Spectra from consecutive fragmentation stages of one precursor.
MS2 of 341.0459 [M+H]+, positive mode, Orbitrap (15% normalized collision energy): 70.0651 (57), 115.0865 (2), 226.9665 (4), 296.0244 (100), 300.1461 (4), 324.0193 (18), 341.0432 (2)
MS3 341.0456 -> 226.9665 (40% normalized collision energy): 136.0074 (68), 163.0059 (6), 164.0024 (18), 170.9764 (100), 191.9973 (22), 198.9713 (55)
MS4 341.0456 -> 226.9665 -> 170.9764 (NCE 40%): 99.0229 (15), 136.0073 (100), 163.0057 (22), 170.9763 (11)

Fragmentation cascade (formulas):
C15H15Cl2N2O3+ -(C5H10N2O)-> C10H5Cl2O2+ -(C2O2)-> C8H5Cl2+
Formula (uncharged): C15H14Cl2N2O3
Structure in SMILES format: NC(=O)C1CCCN1C(=O)Cc1coc2c(Cl)c(Cl)ccc12
